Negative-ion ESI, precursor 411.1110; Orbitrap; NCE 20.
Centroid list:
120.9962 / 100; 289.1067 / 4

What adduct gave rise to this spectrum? [M-H]-
What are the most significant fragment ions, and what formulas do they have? 289.1067 C16H17O5-; 120.9962 C3H5O3S-
Suggest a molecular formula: C19H24O8S
Unsaturation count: 8
Which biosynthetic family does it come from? Polyketides / Macrolides / Zearalenones
Functional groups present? carboxylic acid, lactone, ketone, phenol, alcohol, thioether, benzene ring
Molecular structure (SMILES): CC1CCCC(SCC(O)C(=O)O)CC(=O)c2c(O)cc(O)cc2CC(=O)O1
What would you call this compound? Sumalarin C
Which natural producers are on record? Penicillium sumatraense
